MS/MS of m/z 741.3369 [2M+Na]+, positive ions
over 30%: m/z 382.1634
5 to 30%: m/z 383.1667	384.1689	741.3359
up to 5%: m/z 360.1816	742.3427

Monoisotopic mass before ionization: 359.1733. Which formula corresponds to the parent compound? C20H25NO5. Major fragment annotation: 382.1634 C20H25NNaO5+. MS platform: Bruker timsTOF Pro 2. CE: 20 eV. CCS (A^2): 282.6.
